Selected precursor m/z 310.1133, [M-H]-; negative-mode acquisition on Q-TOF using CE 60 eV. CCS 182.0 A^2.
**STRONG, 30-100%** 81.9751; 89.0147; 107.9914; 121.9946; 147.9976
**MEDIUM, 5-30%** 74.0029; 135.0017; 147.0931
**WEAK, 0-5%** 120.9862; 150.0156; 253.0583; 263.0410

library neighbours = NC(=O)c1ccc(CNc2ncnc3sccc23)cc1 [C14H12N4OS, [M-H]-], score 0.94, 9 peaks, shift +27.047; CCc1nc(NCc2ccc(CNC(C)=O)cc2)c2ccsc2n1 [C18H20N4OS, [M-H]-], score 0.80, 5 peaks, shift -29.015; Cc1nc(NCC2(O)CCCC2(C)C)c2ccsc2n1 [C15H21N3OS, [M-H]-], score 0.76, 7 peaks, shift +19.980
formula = C16H17N5S
name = N-{[6-(pyrrolidin-1-yl)pyridin-3-yl]methyl}thieno[2,3-d]pyrimidin-4-amine
smiles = c1nc(NCc2ccc(N3CCCC3)nc2)c2ccsc2n1
